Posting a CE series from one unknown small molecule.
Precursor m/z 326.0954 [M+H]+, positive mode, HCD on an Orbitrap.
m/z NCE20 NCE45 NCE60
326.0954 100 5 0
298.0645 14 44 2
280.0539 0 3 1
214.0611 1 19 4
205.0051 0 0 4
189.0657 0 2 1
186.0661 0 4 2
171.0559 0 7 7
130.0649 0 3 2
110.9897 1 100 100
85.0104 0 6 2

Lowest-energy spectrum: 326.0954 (C17H16N3O2S+) on top. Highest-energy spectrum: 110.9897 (C5H3OS+) on top.
- Give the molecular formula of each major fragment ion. 298.0645 C15H12N3O2S+, 214.0611 C11H8N3O2+, 110.9897 C5H3OS+
- Elemental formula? C17H15N3O2S
- Which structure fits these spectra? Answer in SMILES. CCOc1ccc(-c2cccc(NC(=O)c3cccs3)c2)nn1
- Chemical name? N-[3-(6-ethoxypyridazin-3-yl)phenyl]thiophene-2-carboxamide
